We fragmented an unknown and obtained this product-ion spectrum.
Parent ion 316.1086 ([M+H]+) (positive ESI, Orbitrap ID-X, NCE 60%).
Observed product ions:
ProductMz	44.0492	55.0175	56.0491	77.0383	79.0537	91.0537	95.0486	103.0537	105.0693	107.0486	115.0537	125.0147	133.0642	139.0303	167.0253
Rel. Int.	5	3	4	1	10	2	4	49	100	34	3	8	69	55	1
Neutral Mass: 315.1026
Precursor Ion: C18H19ClNO2+
Fragments: 139.0303 C8H8Cl+; 133.0642 C9H9O+; 125.0147 C7H6Cl+; 107.0486 C7H7O+; 105.0693 C8H9+; 103.0537 C8H7+; 79.0537 C6H7+; 44.0492 C2H6N+
Diagnostic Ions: 125.0147 = chlorobenzyl
Formula: C18H18ClNO2
Rdbe: 10
Groups: amide; benzene ring; aryl chloride
Smiles: c1ccc(CCC(=O)NCC2COc3ccccc32)cc1Cl
